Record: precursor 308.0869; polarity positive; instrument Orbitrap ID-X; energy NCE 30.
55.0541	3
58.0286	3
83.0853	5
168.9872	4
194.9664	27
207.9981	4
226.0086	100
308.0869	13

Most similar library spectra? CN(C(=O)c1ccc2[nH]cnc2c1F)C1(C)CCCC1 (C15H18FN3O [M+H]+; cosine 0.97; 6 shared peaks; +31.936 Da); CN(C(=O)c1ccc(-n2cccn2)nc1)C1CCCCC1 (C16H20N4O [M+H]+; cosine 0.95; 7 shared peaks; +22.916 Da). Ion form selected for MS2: [M+H]+. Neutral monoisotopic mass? 307.0798. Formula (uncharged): C16H18ClNOS. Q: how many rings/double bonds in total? 8. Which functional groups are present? amide, benzene ring, thiophene, aryl chloride. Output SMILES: CN(C(=O)c1sc2ccccc2c1Cl)C1CCCCC1.
